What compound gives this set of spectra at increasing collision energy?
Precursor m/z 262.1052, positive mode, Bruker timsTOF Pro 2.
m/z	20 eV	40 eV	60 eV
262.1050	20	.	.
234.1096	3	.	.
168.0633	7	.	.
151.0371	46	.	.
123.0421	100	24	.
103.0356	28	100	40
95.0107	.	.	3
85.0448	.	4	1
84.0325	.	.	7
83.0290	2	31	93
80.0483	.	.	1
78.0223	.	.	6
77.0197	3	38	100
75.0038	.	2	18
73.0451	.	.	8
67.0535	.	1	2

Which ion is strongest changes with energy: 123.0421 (C5H6F3+) at the low end, 77.0197 (C3H3F2+) at the high end.
Question: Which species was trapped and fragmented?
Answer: [M+H-NH3]+
Question: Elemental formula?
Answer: C12H17F3N2O2
Question: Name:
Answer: rac-(1R,3S)-3-[1-(trifluoromethyl)cyclobutaneamido]cyclopentane-1-carboxamide
Question: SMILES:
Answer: NC(=O)C1CCC(NC(=O)C2(C(F)(F)F)CCC2)C1
